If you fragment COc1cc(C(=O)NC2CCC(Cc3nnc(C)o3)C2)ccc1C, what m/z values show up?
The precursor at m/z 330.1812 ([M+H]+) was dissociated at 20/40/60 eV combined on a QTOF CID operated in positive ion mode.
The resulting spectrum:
{"ms2": {"330.182": 26,"205.098": 3,"165.103": 6,"149.061": 100,"121.066": 16,"106.042": 3,"91.055": 25,"77.039": 5}}
